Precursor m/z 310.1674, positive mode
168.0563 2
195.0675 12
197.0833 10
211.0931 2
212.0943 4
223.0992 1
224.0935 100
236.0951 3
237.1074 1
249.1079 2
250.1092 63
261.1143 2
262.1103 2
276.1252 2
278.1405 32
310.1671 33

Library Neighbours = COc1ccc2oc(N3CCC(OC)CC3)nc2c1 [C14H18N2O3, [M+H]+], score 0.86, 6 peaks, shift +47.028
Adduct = [M+H]+
Candidate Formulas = C17H19N5O (+3.8 ppm), C13H24FNO6 (+4.4 ppm), C12H19F4N5 (+8.0 ppm), C16H23NO5 (+8.1 ppm), C14H25F2NO2S (+8.8 ppm); 20 CHNOPSFCl formulas within 10 ppm
Formula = C17H19N5O
Fragments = 278.1405 C16H16N5+; 250.1092 C14H12N5+; 224.0935 C12H10N5+
Smiles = n1(-c2ccccc2)cnc2c(N3CCC(OC)CC3)ncnc21
Instrument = Bruker timsTOF Pro 2
Collision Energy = 40 eV
